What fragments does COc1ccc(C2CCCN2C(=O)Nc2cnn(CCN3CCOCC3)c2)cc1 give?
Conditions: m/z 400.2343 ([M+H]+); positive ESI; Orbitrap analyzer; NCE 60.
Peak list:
114.091|100 C6H12NO+
70.065|44 C4H8N+
84.080|9 C5H10N+
42.034|6 C2H4N+
86.096|3 C5H12N+
